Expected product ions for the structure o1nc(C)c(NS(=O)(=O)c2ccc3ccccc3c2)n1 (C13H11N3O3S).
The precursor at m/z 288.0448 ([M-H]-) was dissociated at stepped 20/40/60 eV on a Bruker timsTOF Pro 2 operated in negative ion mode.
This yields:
"Ion m/z","abundance","Ion"
"127.0555","33","C10H7-"
"143.0505","8",""
"191.0181","100","C10H7O2S-"
"207.0122","7",""
"231.0231","6",""
"247.0182","5",""
"288.0443","4","C13H10N3O3S-"
